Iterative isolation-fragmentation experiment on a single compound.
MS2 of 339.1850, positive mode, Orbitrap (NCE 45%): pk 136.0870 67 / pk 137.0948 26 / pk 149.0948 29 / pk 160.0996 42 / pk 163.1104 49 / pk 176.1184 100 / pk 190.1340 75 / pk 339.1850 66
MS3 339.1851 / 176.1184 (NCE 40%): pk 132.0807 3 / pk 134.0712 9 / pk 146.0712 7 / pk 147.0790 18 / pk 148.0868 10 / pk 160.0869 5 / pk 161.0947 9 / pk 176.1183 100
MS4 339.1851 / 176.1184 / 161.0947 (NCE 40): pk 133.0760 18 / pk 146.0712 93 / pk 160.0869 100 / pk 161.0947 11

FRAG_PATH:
C16H27N4O2S+, minus C6H13NO2S gives C10H14N3+, minus CH3 gives C9H11N3+
{"adduct": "[M+H]+", "formula": "C16H26N4O2S", "smiles": "n1cnc(C)c(C)c1N1CCC(S(=O)(=O)N2CCCCC2)CC1"}
